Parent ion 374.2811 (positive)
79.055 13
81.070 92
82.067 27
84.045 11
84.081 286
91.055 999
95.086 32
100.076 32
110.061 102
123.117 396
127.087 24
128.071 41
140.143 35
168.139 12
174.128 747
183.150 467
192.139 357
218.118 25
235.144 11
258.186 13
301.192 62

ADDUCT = [M+H]+
FORMULA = C22H35N3O2
FRAGMENTS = 183.150 C10H19N2O+; 174.128 C12H16N+; 91.055 C7H7+
RDBE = 7
GROUPS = secondary amine, urea, benzene ring, piperidine
SMILES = C1CN(C(=O)NC2CC(C)(C)NC(C)(C)C2)CCC1OCc1ccccc1
INSTRUMENT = Bruker timsTOF Pro 2
COLLISION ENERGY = 40 eV
CCS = 199.7
